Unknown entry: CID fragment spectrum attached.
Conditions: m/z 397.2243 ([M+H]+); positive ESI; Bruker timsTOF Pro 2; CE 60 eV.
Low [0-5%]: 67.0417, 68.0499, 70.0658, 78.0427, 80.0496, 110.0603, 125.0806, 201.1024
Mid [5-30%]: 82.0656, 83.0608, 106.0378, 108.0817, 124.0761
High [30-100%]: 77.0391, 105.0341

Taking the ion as [M+H]+, the neutral mass is 397.2243 - 1.0073 = 396.2170 Da.
Elemental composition C22H28N4O3 (+2.2 ppm, RDBE 11), picked from 63 formulas within 10 ppm.
Sub-formulas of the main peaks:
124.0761 C7H10NO+, loss of C15H19N3O2
108.0817 C7H10N+, loss of C15H19N3O3
105.0341 C7H5O+, loss of C15H24N4O2; benzoyl
83.0608 C4H7N2+, loss of C18H22N2O3
82.0656 C5H8N+, loss of C17H21N3O3
77.0391 C6H5+, loss of C16H24N4O3; phenyl
Substructures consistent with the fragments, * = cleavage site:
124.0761 *C(C)c1c(C)noc1C
105.0341 *C(=O)c1ccccc1
77.0391 *c1ccccc1
On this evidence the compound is N-({4-benzoyl-1,4-diazabicyclo[3.2.1]octan-2-yl}methyl)-2-(3,5-dimethyl-1,2-oxazol-4-yl)propanamide (C22H28N4O3), SMILES Cc1noc(C)c1C(C)C(=O)NCC1CN(C(=O)c2ccccc2)C2CCN1C2.
